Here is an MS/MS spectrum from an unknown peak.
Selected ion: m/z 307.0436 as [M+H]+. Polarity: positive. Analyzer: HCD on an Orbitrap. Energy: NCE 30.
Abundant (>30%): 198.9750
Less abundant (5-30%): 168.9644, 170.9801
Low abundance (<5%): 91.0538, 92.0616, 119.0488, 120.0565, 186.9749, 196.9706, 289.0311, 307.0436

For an [M+H]+ ion, the uncharged species has mass 307.0436 - 1.0073 = 306.0363 Da.
The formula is C14H15BrN2O (-1.5 ppm, RDBE 8).
Fragment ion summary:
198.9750 C8H8BrO+, loss of C6H8N2
170.9801 C7H8Br+, loss of C7H8N2O
168.9644 C7H6Br+, loss of C7H10N2O
120.0565 C8H8O+, loss of C6H8BrN2
92.0616 C7H8+, loss of C7H8BrN2O
Proposed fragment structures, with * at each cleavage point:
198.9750 *Cc1cc(Br)ccc1OC
170.9801 *Cc1cc(Br)ccc1*
168.9644 *Cc1cc(Br)ccc1*
120.0565 *Cc1cc(*)ccc1OC
Output: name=1-(5-bromo-2-methoxyphenyl)-N-(pyridin-4-ylmethyl)methanamine; formula=C14H15BrN2O; smiles=COc1ccc(Br)cc1CNCc1ccncc1
